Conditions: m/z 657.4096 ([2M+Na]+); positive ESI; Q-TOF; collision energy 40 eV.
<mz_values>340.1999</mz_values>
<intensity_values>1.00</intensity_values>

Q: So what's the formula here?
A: C18H27N3O2
Q: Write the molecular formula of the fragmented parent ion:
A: C36H54N6NaO4+
Q: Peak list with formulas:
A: 340.1999 C18H27N3NaO2+
